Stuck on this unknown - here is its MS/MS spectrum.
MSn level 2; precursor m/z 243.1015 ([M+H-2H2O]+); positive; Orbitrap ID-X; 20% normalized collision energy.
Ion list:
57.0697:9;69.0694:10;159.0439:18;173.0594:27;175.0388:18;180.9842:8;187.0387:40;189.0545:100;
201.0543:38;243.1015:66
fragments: 201.0543 C12H9O3+; 189.0545 C11H9O3+; 187.0387 C11H7O3+; 175.0388 C10H7O3+; 173.0594 C11H9O2+
formula: C15H18O5
rdbe: 7
smiles: c12ccc(OC)c(CC(O)C(C)(C)O)c1oc(=O)cc2
name: Meranzin
main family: Rutaceae
